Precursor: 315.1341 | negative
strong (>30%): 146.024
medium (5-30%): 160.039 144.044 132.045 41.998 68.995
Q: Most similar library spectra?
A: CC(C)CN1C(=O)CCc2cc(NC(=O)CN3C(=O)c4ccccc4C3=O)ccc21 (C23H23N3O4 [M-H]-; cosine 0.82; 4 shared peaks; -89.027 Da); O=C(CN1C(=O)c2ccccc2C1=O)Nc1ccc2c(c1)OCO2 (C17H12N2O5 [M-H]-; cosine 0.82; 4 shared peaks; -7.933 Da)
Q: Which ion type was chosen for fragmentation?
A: [M-H]-
Q: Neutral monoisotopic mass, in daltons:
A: 316.1423
Q: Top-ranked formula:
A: C17H20N2O4
Q: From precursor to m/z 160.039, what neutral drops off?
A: C8H13NO2
Q: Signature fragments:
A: 41.998 = cyanate
Q: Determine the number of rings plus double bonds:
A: 9
Q: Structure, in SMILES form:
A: O=c1[nH]n(CC2COC3(CCCCC3)O2)c(=O)c2ccccc12
Q: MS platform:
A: Orbitrap ID-X
Q: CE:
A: NCE 60
